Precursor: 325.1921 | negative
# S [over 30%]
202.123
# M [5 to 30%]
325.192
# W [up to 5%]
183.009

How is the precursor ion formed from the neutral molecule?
[M-H]-
What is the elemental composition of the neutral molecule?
C20H26N2O2
Fragment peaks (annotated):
202.123 C13H16NO-
SMILES:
CCc1onc(C)c1CNC(=O)C1CCCCC1c1ccccc1
Which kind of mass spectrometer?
Bruker timsTOF Pro 2
CE:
stepped 20/40/60 eV
Collision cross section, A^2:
179.2
